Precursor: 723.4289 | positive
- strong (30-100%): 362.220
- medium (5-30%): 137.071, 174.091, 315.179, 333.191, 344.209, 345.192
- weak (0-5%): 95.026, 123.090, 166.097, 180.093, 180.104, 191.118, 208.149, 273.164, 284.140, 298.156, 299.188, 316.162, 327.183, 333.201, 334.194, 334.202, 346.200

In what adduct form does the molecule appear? [2M+H]+. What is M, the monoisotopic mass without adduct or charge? 361.2114. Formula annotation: C18H27N5O3. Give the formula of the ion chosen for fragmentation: C36H55N10O6+. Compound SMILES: CC(C)n1cc(C(=O)NCC23CC(C(N)=O)(C2)C2(CCNCC2)O3)cn1. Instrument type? Bruker timsTOF Pro 2. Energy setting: stepped 20/40/60 eV.
